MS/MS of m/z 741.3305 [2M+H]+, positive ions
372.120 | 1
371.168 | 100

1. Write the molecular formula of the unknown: C20H20F2N4O
2. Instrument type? Bruker timsTOF Pro 2
3. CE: 20 eV
4. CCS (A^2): 258.6
